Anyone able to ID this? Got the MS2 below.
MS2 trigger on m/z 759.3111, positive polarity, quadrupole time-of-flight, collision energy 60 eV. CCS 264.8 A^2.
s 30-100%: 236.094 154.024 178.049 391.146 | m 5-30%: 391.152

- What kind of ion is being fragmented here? [2M+Na]+
- Elemental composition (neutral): C18H20N6O3
- Resolved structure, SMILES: CC(=O)N1CC(O)CC1c1nc(-c2ccc(-n3nc(C)cc3C)nc2)no1
